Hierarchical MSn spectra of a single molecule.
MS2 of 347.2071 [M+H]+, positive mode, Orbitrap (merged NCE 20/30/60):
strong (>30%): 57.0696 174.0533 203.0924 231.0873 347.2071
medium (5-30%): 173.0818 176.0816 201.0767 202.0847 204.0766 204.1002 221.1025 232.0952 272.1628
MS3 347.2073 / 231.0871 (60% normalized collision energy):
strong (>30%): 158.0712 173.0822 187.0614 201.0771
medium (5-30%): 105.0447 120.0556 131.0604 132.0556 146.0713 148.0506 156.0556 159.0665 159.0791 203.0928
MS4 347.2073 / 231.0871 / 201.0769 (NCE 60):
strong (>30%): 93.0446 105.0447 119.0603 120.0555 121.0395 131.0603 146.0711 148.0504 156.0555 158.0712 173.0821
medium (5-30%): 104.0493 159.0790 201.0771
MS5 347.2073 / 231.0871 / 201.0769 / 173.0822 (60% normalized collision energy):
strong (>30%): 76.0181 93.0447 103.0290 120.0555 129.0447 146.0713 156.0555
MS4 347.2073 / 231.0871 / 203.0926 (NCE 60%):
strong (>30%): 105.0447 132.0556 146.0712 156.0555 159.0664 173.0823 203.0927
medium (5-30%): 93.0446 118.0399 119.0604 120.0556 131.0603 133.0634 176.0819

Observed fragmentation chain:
C18H27N4O3+, minus C7H16O gives C11H11N4O2+, minus CH2O gives C10H9N4O+, minus CO gives C9H9N4+
C18H27N4O3+, minus C7H16O gives C11H11N4O2+, minus CO gives C10H11N4O+
FORMULA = C18H26N4O3
SMILES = CCCCC(CC)C(=O)Nc1ccc(N2CCOCC2)c2nonc12
